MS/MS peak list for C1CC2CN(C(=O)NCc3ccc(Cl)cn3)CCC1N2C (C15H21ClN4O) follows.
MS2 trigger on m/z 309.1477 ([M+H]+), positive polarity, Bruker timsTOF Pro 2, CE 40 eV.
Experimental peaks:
mass;Abundance [%];annotation
81.070;11;C6H9+
98.095;6;C6H12N+
111.055;27;C5H7N2O+
113.108;13;C6H13N2+
125.071;9;
126.011;57;C6H5ClN+
141.140;100;C8H17N2+
152.095;10;
167.118;80;C9H15N2O+
169.016;25;C7H6ClN2O+
CCS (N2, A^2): 171.7
